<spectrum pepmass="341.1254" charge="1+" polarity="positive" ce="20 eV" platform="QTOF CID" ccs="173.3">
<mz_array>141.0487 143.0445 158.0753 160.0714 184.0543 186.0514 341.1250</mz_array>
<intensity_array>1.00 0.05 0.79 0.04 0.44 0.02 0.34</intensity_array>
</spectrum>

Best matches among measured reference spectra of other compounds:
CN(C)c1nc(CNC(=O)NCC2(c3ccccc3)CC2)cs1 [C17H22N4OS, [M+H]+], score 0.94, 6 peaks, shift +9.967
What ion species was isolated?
[M+H]+
Monoisotopic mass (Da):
340.1169
So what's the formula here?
C15H18F2N4OS
Give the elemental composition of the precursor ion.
C15H19F2N4OS+
In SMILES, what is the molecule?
CN(C)c1nc(CNC(=O)NCCc2c(F)cccc2F)cs1
